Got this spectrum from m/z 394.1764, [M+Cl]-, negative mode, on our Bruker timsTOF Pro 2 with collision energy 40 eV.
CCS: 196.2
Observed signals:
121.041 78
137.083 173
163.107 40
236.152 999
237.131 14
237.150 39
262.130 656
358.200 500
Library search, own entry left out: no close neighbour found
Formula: C17H25N7O2
Contained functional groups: amide; imidazole; pyrimidine
Candidate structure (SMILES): Cc1nccn1CC(=O)NC1CCOCC1Nc1cc(N(C)C)ncn1
